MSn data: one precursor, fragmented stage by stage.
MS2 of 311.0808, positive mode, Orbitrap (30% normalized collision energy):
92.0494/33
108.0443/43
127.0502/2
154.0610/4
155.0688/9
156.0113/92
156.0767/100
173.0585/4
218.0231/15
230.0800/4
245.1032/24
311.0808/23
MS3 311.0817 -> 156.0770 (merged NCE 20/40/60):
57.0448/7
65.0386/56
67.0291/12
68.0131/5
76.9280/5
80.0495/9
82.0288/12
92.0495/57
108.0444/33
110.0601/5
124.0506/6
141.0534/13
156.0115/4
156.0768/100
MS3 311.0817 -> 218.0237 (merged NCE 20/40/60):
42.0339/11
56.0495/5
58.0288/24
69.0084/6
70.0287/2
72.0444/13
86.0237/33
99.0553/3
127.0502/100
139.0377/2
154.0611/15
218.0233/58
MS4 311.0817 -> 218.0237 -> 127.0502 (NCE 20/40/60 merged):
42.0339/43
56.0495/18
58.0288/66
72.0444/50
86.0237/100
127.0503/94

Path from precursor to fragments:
C12H15N4O4S+ -(C6H5NO2S)-> C6H10N3O2+
C12H15N4O4S+ -(C6H7N)-> C6H8N3O4S+ -(CHNO2S)-> C5H7N2O2+
1. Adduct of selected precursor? [M+H]+
2. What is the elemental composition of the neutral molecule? C12H14N4O4S
3. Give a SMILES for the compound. COc1cc(NS(=O)(=O)c2ccc(N)cc2)nc(OC)n1
4. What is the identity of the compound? sulfadimethoxine
